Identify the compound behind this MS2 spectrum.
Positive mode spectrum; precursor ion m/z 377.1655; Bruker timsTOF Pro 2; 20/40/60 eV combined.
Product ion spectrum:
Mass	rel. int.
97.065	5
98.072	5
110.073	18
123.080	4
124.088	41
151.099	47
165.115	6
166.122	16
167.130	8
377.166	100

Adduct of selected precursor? [M+H]+. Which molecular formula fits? C18H24N4O3S. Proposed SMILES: O=S(=O)(c1cccc2c1OC(C)(C)C2)N1CCN(c2cc(C)[nH]n2)CC1.
